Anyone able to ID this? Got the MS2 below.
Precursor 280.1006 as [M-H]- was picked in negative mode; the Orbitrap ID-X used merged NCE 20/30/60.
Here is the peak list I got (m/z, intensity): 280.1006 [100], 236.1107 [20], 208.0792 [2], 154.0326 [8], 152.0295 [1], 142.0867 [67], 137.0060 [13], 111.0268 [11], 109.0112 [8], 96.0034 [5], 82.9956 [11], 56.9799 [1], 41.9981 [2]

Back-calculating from [M-H]-, 280.1006 + 1.0073 yields a neutral mass of 281.1079 Da.
The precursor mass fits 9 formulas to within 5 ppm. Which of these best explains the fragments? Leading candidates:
C8H20N5O2PS +1.2 ppm, 87%
C11H17F2NO5 +1.4 ppm, 46%
C14H19NO3S -2.4 ppm, 100%
C7H16FN7O2S +3.0 ppm, 87%
Chosen: C14H19NO3S. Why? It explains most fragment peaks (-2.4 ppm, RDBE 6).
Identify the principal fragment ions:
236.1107 C13H18NOS-, loss of carbon dioxide (CO2)
142.0867 C7H12NO2-, loss of C7H6OS
137.0060 C7H5OS-, loss of C7H13NO2
111.0268 C6H7S-, loss of C8H11NO3
82.9956 C4H3S-, loss of C10H15NO3
Conclusion: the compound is O=C(O)CC1CCN(C(=O)CCc2ccsc2)CC1, formula C14H19NO3S.
